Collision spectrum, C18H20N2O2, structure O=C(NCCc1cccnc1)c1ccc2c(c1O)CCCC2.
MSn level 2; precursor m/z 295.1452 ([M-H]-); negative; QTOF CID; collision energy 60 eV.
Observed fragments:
145.0666 100 C10H9O-
144.0460 77 C9H6NO-
172.0770 73 C11H10NO-
92.0511 43 C6H6N-
147.0818 33 C10H11O-
119.0498 30 C8H7O-
170.0608 4 C11H8NO-
157.0560 2
Collision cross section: 176.4
